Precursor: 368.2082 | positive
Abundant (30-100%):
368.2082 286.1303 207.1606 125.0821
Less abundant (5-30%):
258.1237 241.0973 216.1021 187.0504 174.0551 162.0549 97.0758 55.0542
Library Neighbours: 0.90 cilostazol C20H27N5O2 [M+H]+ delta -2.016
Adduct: [M+H]+
Neutral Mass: 367.2008
Candidate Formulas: C11H27FN9O2P (0.0 ppm), C20H25N5O2 (+0.3 ppm), C12H27ClFN9O (-0.5 ppm), C17H29ClF3N3 (+1.9 ppm), C19H29NO6 (+3.9 ppm); 18 CHNOPSFCl formulas within 5 ppm
Formula: C20H25N5O2
Rdbe: 11
Class: Quinolones and derivatives
Smiles: O=c1ccc2cc(OCCCCc3nnnn3C3CCCCC3)ccc2[nH]1
Name: 3,4-Dehydro Cilostazol
Instrument: Orbitrap ID-X
Collision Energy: NCE 20
